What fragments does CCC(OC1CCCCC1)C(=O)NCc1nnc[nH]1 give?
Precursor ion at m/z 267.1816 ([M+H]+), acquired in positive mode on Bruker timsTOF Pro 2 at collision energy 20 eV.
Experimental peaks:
# over 30%
99.0669 [C3H7N4+] 185.1039 [C7H13N4O2+]
# 5 to 30%
82.0408 [C3H4N3+] 109.0514 [C4H5N4+]
# up to 5%
83.0861 [C6H11+] 267.1822 [C13H23N4O2+]
Ion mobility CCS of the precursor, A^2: 168.2
